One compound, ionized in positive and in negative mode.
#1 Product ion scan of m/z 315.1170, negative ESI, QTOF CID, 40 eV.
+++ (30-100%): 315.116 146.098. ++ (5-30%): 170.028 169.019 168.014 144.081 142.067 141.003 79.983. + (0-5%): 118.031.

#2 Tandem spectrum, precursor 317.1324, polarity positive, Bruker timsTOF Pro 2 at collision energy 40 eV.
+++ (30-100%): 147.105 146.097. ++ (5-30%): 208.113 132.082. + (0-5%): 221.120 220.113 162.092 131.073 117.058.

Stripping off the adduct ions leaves 316.1243 from 315.1170 as [M-H]-, 316.1251 from 317.1324 as [M+H]+.
Empirical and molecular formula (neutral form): C17H20N2O2S
Key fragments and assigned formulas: from the [M-H]- precursor, 169.019 C7H7NO2S-, 146.098 C10H12N-, 144.081 C10H10N-, 142.067 C10H8N-, 141.003 C6H5O2S-
Compound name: 2-[(7-methyl-1,2,3,4-tetrahydroquinolin-1-yl)methyl]benzene-1-sulfonamide
In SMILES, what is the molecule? Cc1ccc2c(c1)N(Cc1ccccc1S(N)(=O)=O)CCC2
